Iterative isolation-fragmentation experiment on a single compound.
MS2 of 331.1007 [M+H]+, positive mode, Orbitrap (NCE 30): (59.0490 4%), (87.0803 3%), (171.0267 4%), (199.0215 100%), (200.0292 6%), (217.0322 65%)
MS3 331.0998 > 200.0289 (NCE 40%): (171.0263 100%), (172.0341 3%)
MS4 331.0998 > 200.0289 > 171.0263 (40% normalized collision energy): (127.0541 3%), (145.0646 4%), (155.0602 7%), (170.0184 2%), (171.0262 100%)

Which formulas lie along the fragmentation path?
C18H19O4S+ -(C6H11O3)-> C12H8OS+ -(CHO)-> C11H7S+
formula	C18H18O4S
smiles	CCOC(=O)C(C)(C)Oc1cccc2c3ccccc3[s+]([O-])c12
